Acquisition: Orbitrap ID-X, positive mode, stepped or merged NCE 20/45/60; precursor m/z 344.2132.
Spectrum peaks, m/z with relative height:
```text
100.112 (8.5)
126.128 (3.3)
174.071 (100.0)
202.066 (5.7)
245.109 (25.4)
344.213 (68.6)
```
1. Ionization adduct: [M+H]+
2. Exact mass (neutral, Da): 343.2060
3. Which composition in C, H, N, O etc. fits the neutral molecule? C20H26FN3O
4. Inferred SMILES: CC1CCCCN1CCNC(=O)Cc1cccn1-c1ccc(F)cc1
5. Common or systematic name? 2-[1-(4-FLUOROPHENYL)-1H-PYRROL-2-YL]-N-[2-(2-METHYLPIPERIDIN-1-YL)ETHYL]ACETAMIDE
